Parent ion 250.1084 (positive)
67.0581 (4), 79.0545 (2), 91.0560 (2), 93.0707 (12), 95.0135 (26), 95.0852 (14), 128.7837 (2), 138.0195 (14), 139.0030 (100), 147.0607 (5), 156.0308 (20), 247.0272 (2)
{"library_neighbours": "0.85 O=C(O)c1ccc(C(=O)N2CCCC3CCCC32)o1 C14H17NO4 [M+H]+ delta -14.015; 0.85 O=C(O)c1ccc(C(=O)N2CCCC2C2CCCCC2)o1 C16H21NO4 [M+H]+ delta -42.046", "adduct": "[M+H-H2O]+", "neutral_mass": "267.1107", "formula": "C13H17NO5", "smiles": "c1(C(=O)O)ccc(C(=O)NCC2CCCCC2O)o1", "instrument": "Bruker timsTOF Pro 2", "collision_energy": "40 eV", "ccs": "164.2"}
